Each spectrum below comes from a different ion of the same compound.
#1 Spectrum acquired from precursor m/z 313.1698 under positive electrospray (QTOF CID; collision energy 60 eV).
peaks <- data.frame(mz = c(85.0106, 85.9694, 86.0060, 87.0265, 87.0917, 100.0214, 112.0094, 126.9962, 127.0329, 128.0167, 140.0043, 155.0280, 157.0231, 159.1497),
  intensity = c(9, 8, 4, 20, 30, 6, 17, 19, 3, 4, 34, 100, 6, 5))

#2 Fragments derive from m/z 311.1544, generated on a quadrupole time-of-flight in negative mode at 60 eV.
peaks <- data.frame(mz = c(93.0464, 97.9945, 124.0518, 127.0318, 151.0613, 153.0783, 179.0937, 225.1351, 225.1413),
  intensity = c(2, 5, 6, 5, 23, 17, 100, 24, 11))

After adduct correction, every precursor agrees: 312.1625 from 313.1698 as [M+H]+; 312.1617 from 311.1544 as [M-H]-.
formula	C14H24N4O2S
fragments	from the [M-H]- precursor, 124.0518 C5H6N3O-; 97.9945 C3H2N2S-
smiles	CCc1cnc(NC(=O)N2CCN(C(CC)CO)CC2)s1
